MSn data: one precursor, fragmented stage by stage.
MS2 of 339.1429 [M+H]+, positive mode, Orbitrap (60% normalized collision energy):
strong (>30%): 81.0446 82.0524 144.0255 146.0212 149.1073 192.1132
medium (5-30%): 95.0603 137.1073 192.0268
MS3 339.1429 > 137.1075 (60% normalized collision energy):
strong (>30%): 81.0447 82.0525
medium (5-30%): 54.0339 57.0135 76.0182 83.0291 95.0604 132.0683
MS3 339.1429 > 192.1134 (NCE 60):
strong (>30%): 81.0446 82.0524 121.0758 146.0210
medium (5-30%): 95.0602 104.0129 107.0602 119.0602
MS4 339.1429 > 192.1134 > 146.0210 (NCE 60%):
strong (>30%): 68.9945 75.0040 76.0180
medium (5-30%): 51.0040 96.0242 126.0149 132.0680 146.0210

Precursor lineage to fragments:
C16H18F3N4O+ -(C8H5F3N2O)-> C8H13N2+
C16H18F3N4O+ -(C6H4F3N)-> C10H14N3O+
FORMULA: C16H17F3N4O
SMILES: O=C(c1ncccc1C(F)(F)F)N1CCC(Cc2ncc[nH]2)CC1
